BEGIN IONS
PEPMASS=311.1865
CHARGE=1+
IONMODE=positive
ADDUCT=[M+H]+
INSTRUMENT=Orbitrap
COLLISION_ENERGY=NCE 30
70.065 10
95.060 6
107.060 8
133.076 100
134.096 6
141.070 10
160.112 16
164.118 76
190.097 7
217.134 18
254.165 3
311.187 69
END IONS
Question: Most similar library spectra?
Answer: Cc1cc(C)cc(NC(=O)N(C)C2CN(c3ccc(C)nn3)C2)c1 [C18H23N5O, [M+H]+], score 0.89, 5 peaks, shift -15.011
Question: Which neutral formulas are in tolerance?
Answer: C18H22N4O (-0.4 ppm), C10H26N6O3S (+1.7 ppm), C11H19FN10 (+4.5 ppm); 12 CHNOPSFCl formulas within 5 ppm
Question: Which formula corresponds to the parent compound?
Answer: C18H22N4O
Question: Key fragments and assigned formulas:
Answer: 217.134 C13H17N2O+, 190.097 C10H12N3O+, 164.118 C9H14N3+, 133.076 C8H9N2+, 107.060 C6H7N2+, 95.060 C5H7N2+, 70.065 C4H8N+
Question: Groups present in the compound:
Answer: urea; benzene ring; pyridine
Question: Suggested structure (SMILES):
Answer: Cc1ccc(NC(=O)N(C)C2CN(c3ccccn3)C2)cc1C
